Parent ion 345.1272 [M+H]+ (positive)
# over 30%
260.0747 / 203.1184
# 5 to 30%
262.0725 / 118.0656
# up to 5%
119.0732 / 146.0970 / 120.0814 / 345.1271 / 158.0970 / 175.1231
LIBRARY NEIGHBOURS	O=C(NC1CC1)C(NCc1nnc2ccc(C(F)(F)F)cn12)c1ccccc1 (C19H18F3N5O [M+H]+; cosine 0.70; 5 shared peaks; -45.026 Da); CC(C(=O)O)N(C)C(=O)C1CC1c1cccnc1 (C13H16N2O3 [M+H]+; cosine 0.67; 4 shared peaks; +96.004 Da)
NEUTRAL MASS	344.1195
CANDIDATE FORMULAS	C18H20N2O3S (+1.3 ppm), C15H24ClF3OS (+3.1 ppm), C13H21ClN6OS (+3.8 ppm), C16H17FN6S (-5.9 ppm); 81 CHNOPSFCl formulas within 10 ppm
FORMULA	C18H20N2O3S
FRAGMENTS	260.0747 C14H14NO2S+, 203.1184 C12H15N2O+, 118.0656 C8H8N+
SMILES	O=C(CNc1cccc(CS(=O)(=O)c2ccccc2)c1)NC1CC1
INSTRUMENT	Bruker timsTOF Pro 2
COLLISION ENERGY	20 eV
CCS	180.8
